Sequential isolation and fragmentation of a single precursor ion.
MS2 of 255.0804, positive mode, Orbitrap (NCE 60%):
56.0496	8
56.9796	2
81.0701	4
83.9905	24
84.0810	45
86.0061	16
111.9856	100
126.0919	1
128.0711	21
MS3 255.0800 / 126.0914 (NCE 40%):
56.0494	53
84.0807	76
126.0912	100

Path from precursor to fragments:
C11H15N2O3S+, minus C4H3NO2S gives C7H12NO+
{"adduct": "[M+H]+", "formula": "C11H14N2O3S", "smiles": "O=C(O)CC1CCCCN1C(=O)c1cncs1"}
